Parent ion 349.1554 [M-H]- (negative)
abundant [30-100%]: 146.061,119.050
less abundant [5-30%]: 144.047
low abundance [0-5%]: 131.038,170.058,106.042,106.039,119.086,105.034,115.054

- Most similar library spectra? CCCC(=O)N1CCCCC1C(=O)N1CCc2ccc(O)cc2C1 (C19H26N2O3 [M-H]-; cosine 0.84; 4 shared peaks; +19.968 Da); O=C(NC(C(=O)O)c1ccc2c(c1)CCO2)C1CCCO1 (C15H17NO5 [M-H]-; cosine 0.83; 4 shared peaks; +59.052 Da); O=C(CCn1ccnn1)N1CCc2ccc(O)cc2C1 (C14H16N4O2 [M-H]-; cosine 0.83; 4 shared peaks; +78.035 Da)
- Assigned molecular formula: C21H22N2O3
- Formula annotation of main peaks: 146.061 C9H8NO-, 144.047 C9H6NO-, 131.038 C8H5NO-, 119.050 C8H7O-
- Which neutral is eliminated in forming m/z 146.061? C12H13NO2
- Which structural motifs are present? amide, methoxy, benzene ring
- Proposed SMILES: COc1cccc2c1CN(C(=O)c1cccc(C(=O)NC3CC3)c1)CC2
- Instrument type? Bruker timsTOF Pro 2
- CE: 60 eV
- Collision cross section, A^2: 187.2
